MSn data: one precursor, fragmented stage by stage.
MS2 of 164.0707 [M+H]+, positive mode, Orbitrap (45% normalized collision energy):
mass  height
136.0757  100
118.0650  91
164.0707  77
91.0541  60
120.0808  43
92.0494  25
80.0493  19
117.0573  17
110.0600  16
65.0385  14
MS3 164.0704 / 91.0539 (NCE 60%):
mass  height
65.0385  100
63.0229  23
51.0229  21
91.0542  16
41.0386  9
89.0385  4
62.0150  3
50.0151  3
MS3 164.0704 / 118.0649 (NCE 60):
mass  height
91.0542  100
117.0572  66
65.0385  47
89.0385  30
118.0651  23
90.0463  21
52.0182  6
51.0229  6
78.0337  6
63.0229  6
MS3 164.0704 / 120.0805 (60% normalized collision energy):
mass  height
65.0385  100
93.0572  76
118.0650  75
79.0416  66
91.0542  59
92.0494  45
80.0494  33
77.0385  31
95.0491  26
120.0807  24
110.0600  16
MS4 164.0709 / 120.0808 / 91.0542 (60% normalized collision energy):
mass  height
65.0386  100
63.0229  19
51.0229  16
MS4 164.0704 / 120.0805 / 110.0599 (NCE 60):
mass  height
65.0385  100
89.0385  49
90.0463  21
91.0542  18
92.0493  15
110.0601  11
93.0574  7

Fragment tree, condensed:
C9H10NO2+, minus CH2O2 gives C8H8N+
C9H10NO2+, minus CO2 gives C8H10N+, minus CH3N gives C7H7+
Q: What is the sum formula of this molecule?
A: C9H9NO2
Q: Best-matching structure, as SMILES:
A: O=C(O)c1cncc(C2CC2)c1
Q: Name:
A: 5-cyclopropylnicotinic acid
